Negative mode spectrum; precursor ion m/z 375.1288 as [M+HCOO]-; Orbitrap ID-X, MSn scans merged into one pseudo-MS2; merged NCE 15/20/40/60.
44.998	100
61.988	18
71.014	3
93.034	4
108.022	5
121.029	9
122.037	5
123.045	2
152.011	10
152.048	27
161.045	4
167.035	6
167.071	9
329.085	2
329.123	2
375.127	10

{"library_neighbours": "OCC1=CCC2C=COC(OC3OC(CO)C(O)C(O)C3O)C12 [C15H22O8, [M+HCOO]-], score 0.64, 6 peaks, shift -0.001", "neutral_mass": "330.1315", "formula": "C15H22O8", "np_class": "Shikimates and Phenylpropanoids > Phenylethanoids (C6-C2) > Phenylethanoids", "smiles": "COc1cc(CCO)ccc1OC1OC(CO)C(O)C(O)C1O", "name": "Homovanillyl alcohol 4-O-glucoside", "reported_from": "Saussurea medusa"}
